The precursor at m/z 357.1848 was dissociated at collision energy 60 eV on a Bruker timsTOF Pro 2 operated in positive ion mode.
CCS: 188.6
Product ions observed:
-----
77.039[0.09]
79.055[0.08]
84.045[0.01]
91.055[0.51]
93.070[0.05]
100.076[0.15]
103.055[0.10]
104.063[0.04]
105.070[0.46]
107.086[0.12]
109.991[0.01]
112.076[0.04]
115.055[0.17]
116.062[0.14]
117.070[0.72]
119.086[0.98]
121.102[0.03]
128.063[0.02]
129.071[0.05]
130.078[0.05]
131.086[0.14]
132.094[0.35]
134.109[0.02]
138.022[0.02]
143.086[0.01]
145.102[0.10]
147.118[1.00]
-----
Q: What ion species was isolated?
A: [M+H]+
Q: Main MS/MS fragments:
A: 147.118 C11H15+, 145.102 C11H13+, 132.094 C10H12+, 131.086 C10H11+, 100.076 C5H10NO+
Q: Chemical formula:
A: C17H28N2O4S
Q: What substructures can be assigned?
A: amide, alcohol, sulfonamide, benzene ring
Q: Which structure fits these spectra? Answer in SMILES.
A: Cc1c(C)c(C)c(S(=O)(=O)NCCC(=O)NCCCO)c(C)c1C
Q: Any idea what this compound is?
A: N-(3-hydroxypropyl)-3-(2,3,4,5,6-pentamethylbenzenesulfonamido)propanamide
